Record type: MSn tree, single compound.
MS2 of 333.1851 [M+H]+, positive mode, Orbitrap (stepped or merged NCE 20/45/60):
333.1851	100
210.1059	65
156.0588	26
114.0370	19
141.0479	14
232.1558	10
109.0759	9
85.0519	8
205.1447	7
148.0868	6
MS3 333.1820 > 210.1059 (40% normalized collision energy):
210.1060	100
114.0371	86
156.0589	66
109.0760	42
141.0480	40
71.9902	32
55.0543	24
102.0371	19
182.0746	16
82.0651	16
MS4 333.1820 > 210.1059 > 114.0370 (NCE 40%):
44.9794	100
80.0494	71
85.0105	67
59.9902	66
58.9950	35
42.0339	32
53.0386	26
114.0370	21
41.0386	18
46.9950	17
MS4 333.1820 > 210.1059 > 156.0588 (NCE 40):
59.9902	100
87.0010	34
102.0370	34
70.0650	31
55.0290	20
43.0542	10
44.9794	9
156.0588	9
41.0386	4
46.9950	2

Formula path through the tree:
C16H25N6S+ -(C6H9N3)-> C10H16N3S+ -(C4H6)-> C6H10N3S+
{"formula": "C16H24N6S", "smiles": "Cc1cnc(N(C)C2CCCN(c3nc(C(C)C)ns3)C2)nc1"}
